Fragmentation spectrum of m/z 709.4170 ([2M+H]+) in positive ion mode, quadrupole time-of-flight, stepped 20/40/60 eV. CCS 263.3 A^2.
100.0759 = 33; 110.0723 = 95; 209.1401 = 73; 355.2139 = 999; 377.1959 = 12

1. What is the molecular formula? C20H26N4O2
2. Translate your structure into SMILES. COC1CC(c2nnc3n2CCC3)N(C(=O)Cc2cc(C)ccc2C)C1
